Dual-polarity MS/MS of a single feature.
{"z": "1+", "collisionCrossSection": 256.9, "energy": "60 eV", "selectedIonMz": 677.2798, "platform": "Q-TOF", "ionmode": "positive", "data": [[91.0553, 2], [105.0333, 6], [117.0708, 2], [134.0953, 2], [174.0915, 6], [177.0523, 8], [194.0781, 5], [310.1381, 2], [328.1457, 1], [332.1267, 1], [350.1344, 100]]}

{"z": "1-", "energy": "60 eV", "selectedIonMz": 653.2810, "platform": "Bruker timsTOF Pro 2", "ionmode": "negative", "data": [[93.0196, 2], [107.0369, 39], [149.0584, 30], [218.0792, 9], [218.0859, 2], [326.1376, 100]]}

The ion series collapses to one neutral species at 327.1453 from 677.2798 as [2M+Na]+; 327.1441 from 653.2810 as [2M-H]-.
Question: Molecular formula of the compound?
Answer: C15H17N7O2
Question: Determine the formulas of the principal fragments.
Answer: from the [2M-H]- precursor, 326.1376 C15H16N7O2-, 218.0792 C8H8N7O-, 149.0584 C5H5N6-, 107.0369 C4H3N4-
Question: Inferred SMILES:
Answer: C(c1ccccc1)C(CO)NC(=O)c1nc(C)n(-c2nnc[nH]2)n1
